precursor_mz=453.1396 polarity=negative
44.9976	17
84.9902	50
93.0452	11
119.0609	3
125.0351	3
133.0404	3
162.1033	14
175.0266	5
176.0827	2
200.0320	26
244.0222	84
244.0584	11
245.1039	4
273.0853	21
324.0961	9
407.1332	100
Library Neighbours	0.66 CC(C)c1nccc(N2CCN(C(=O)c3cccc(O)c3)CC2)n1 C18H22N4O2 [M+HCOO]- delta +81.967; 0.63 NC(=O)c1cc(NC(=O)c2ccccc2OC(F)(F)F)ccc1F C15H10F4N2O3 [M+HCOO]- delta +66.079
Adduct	[M+HCOO]-
Formula	C19H19F3N4O3
Fragments	407.1332 C19H18F3N4O3-; 244.0222 C10H5F3NO3-; 84.9902 CF3O-
Name	N-{2-OXO-2-[4-(PYRIDIN-2-YL)PIPERAZIN-1-YL]ETHYL}-4-(TRIFLUOROMETHOXY)BENZAMIDE
Smiles	FC(F)(F)Oc1ccc(C(=O)NCC(=O)N2CCN(c3ccccn3)CC2)cc1
Instrument	Orbitrap ID-X, MSn scans merged into one pseudo-MS2
Collision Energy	merged NCE 15/20/40/60
